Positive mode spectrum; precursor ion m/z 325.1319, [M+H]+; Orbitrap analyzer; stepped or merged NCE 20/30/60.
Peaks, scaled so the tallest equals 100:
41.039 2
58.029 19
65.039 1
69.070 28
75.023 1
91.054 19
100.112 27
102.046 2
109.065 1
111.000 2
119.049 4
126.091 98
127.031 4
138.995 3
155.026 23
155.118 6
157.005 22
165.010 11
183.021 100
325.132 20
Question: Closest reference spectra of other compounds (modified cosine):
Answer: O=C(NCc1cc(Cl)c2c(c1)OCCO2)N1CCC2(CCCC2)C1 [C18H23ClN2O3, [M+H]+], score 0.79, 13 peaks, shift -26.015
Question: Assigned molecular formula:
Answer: C16H21ClN2O3
Question: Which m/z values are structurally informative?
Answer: 91.054 = benzyl/tropylium
Question: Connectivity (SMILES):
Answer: CN(C(=O)NCc1cc(Cl)c2c(c1)OCCO2)C1CCCC1
